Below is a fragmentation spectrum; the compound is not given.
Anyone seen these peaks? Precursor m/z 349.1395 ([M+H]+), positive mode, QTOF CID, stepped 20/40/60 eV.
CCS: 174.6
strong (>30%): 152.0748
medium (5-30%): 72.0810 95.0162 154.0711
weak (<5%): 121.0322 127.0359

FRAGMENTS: 152.0748 C5H14NO2S+; 127.0359 C7H5F2+; 95.0162 C2H7O2S+; 72.0810 C4H10N+
FORMULA: C15H22F2N2O3S
RDBE: 5
GROUPS: urea, benzene ring, aryl fluoride
SMILES: CC(CNC(=O)N(C)C(C)CS(C)(=O)=O)c1ccc(F)c(F)c1
